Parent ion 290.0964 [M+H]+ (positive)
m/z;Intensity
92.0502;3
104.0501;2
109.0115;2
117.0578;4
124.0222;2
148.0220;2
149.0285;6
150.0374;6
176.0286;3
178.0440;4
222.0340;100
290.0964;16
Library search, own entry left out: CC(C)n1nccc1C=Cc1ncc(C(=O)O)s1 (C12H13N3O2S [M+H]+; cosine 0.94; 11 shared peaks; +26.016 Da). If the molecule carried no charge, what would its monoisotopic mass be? 289.0885. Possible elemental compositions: C14H15N3O2S (+2.2 ppm), C8H17F2N3O4S (-5.7 ppm), C11H19N3O2S2 (-9.5 ppm); 40 CHNOPSFCl formulas within 10 ppm. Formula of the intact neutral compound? C14H15N3O2S. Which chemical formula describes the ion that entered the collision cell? C14H16N3O2S+. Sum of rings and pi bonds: 9. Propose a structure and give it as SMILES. O=C(O)c1cnc(C=Cc2ccnn2CC2CCC2)s1. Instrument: Bruker timsTOF Pro 2. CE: 20/40/60 eV combined. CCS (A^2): 172.9.
